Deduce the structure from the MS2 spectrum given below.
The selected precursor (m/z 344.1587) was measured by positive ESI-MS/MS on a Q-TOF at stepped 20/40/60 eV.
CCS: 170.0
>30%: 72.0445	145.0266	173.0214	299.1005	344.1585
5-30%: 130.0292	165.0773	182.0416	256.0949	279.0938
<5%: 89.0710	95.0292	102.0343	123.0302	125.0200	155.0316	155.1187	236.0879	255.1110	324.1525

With [M+H]+ as the ion type, we get M = 344.1587 - 1.0073 = 343.1514.
At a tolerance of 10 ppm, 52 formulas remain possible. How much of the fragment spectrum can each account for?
C9H20F3N9S -0.1 ppm, 95%
C11H18FN9O3 -0.7 ppm, 95%
C16H20F3N3O2 +1.9 ppm, 95%
C9H20F3N9S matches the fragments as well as C16H20F3N3O2; still, the formula is C16H20F3N3O2 (+1.9 ppm, RDBE 7).
The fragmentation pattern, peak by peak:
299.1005 C14H14F3N2O2+, loss of dimethylamine or ethylamine (C2H7N)
279.0938 C14H13F2N2O2+, loss of C2H8FN
173.0214 C8H4F3O+, loss of C8H17N3O
145.0266 C7H4F3+, loss of C9H17N3O2
72.0445 C3H6NO+, loss of C13H15F3N2O
We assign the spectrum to 3,3-dimethyl-1-{1-[2-(trifluoromethyl)benzoyl]piperidin-4-yl}urea, formula C16H20F3N3O2, SMILES CN(C)C(=O)NC1CCN(C(=O)c2ccccc2C(F)(F)F)CC1.
